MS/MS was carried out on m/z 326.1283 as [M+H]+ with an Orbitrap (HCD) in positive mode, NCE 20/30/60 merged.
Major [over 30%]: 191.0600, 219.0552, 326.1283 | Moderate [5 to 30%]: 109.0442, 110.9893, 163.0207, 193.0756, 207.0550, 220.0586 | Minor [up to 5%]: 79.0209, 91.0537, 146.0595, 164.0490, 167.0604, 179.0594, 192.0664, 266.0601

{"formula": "C21H15N3O", "groups": "amide, nitrile, benzene ring, pyridine", "smiles": "c1cccc(NC(=O)c2cc(C#N)c3c4ccccc4ccn23)c1C"}
